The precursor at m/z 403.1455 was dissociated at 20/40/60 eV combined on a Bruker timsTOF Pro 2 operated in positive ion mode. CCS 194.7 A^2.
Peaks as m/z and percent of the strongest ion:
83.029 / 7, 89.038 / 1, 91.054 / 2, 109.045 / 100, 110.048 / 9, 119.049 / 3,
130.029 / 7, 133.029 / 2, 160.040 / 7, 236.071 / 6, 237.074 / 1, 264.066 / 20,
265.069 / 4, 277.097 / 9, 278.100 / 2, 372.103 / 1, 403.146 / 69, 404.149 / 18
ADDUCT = [M+H]+
NEUTRAL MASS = 402.1380
PRECURSOR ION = C24H20FN2O3+
FRAGMENTS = 277.097 C17H13N2O2+; 264.066 C16H10NO3+; 160.040 C9H6NO2+; 130.029 C8H4NO+; 109.045 C7H6F+
FORMULA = C24H19FN2O3
NAME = 3-[(1,3-dioxo-2,3-dihydro-1H-isoindol-2-yl)methyl]-N-[(2-fluorophenyl)methyl]-N-methylbenzamide
SMILES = CN(Cc1ccccc1F)C(=O)c1cccc(CN2C(=O)c3ccccc3C2=O)c1
